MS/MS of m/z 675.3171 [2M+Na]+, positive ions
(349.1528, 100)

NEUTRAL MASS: 326.1630
FORMULA: C19H22N2O3
RDBE: 10
INSTRUMENT: Bruker timsTOF Pro 2
COLLISION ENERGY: stepped 20/40/60 eV
CCS: 252.5
